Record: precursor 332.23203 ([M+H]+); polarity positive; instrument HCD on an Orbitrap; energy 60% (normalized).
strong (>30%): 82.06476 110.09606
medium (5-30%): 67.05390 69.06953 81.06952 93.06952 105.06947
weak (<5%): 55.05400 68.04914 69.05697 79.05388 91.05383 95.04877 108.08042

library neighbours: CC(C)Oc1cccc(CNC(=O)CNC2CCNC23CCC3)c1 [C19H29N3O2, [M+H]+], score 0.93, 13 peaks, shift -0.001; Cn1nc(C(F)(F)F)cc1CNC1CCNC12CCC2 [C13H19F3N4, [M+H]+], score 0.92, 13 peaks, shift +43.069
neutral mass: 331.2260
formula: C19H29N3O2
fragments: 110.09606 C7H12N+, 105.06947 C8H9+, 93.06952 C7H9+, 82.06476 C5H8N+, 81.06952 C6H9+, 69.06953 C5H9+, 68.04914 C4H6N+, 67.05390 C5H7+
diagnostic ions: 91.05383 = benzyl/tropylium
smiles: CCOCc1ccc(CNC(=O)CNC2CCNC23CCC3)cc1
